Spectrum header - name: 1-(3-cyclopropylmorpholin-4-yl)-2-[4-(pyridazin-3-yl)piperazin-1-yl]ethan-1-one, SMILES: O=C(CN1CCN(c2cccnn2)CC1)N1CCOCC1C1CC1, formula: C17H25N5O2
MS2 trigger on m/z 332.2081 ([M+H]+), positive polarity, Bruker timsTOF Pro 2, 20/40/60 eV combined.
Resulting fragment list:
(82.066,4)
(96.056,6)
(122.072,70)
(148.088,44)
(177.114,38)
(332.208,100)
